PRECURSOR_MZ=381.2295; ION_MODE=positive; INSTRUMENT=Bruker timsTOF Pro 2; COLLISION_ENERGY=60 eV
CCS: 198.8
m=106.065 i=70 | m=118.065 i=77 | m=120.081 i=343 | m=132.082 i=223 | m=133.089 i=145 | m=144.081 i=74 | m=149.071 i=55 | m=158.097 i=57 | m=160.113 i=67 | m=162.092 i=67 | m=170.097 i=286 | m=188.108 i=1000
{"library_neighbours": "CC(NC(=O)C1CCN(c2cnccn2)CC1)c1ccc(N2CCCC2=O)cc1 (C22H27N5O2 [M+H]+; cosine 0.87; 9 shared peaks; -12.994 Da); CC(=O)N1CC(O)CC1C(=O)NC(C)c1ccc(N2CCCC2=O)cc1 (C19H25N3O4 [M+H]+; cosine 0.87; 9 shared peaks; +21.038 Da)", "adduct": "[M+H]+", "formula": "C22H28N4O2", "smiles": "N1(c2ccc(C(C)NC(=O)N3CCC(n4cccc4)CC3)cc2)CCCC1=O", "name": "N-{1-[4-(2-oxopyrrolidin-1-yl)phenyl]ethyl}-4-(1H-pyrrol-1-yl)piperidine-1-carboxamide"}
